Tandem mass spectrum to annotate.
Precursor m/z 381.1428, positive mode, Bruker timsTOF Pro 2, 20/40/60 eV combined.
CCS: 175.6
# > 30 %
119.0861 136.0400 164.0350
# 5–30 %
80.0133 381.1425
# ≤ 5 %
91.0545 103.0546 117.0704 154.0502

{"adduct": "[M+H]+", "formula": "C19H19F3N2O3", "smiles": "O=C(c1ccc2c(n1)OCCO2)N(CCc1ccc(C)cc1)CC(F)(F)F"}
